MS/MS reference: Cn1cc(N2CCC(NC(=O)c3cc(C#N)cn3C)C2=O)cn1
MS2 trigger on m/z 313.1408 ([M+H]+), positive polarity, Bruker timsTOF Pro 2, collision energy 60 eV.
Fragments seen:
dominant, over 30%: [78.0348 [C5H4N+] / 105.0454 [C6H5N2+] / 133.0403 [C7H5N2O+]]
intermediate, 5 to 30%: [108.0558 [C5H6N3+] / 110.0721 [C5H8N3+]]
minor, up to 5%: [69.0456 [C3H5N2+] / 79.0310 [C4H3N2+] / 81.0456 [C4H5N2+] / 95.0604 [C5H7N2+] / 103.0299 [C6H3N2+] / 107.0613 [C6H7N2+] / 136.0510 [C6H6N3O+]]
CCS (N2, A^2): 180.9
